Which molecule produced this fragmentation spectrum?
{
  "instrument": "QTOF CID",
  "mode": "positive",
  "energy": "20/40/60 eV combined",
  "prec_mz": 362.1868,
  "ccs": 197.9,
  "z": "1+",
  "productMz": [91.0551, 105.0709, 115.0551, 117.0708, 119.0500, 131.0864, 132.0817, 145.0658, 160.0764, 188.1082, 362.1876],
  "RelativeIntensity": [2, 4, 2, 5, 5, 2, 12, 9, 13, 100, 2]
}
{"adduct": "[M+H]+", "neutral_mass": "361.1790", "precursor_ion": "C22H24N3O2+", "fragments": "188.1082 C12H14NO+, 160.0764 C10H10NO+, 145.0658 C10H9O+, 132.0817 C9H10N+, 119.0500 C8H7O+", "formula": "C22H23N3O2", "smiles": "CCc1ccc(-c2noc(CN3CCC4(C3)OCc3ccccc34)n2)cc1", "name": "1'-{[3-(4-ethylphenyl)-1,2,4-oxadiazol-5-yl]methyl}-3H-spiro[2-benzofuran-1,3'-pyrrolidine]"}
